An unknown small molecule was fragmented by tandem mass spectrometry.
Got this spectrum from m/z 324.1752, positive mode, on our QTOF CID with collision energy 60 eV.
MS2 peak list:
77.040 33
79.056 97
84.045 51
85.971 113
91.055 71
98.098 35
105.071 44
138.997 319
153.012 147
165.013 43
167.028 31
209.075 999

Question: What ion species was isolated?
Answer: [M+H]+
Question: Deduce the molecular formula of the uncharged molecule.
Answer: C16H25N3O2S
Question: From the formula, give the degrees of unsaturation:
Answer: 6
Question: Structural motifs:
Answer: urea, morpholine, thiazole
Question: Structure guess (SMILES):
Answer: C1C(C)OC(C)CN1C(=O)Nc1nc2c(s1)CCCCCC2
Question: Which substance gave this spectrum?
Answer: (2R,6S)-N-{4H,5H,6H,7H,8H,9H-cycloocta[d][1,3]thiazol-2-yl}-2,6-dimethylmorpholine-4-carboxamide
